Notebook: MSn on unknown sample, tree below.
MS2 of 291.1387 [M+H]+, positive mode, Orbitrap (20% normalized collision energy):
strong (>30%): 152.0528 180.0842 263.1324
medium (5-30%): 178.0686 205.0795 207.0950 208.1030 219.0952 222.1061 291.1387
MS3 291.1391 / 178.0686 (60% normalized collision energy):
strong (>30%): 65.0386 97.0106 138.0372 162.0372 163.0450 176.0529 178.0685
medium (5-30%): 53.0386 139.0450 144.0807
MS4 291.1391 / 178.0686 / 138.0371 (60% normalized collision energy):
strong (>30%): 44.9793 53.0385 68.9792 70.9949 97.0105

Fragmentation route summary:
C13H19N6S+, minus C3H7N5 gives C10H12NS+, minus C3H4 gives C7H8NS+
Q: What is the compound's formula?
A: C13H18N6S
Q: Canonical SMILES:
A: Cn1nnnc1N1CCCC(c2nc3c(s2)CCC3)C1
